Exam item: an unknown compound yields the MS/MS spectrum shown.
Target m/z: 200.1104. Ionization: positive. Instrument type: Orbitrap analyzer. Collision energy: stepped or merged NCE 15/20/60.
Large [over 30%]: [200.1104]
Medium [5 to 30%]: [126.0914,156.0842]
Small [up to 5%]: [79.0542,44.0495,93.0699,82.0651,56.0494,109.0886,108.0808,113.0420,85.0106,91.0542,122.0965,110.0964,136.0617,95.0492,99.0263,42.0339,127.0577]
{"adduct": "[M+H]+", "neutral_mass": "199.1031", "precursor_ion": "C10H18NOS+", "fragments": "156.0842 C8H14NS+; 126.0914 C7H12NO+; 79.0542 C6H7+", "formula": "C10H17NOS", "rdbe": "3", "class": "Azaspirodecane derivatives", "groups": "tertiary amine; thioether; piperidine", "smiles": "CC1OC2(CS1)CN1CCC2CC1", "name": "Cevimeline"}
